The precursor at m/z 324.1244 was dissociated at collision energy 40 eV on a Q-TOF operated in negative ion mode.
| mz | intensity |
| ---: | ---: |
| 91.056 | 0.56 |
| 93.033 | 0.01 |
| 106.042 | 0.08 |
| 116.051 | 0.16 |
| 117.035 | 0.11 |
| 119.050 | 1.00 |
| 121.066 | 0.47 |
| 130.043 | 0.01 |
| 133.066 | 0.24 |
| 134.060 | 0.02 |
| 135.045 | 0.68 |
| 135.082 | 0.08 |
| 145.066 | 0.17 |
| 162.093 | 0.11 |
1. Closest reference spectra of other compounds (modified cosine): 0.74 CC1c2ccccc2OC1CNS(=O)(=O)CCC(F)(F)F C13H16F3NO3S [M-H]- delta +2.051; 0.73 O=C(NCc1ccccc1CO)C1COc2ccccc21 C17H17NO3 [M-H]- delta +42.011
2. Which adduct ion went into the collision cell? [M-H]-
3. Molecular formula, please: C19H19NO4
4. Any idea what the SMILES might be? CC(NC(=O)Cc1cccc(C(=O)O)c1)C1COc2ccccc21
